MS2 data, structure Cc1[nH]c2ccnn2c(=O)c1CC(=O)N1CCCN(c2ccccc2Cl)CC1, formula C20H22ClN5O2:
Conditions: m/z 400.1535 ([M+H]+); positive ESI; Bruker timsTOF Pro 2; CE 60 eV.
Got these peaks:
Minor | 79.054, 108.056, 133.053, 168.057
Moderate | 77.039, 106.066, 134.060, 140.026, 154.043
Major | 162.066
CCS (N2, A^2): 185.4
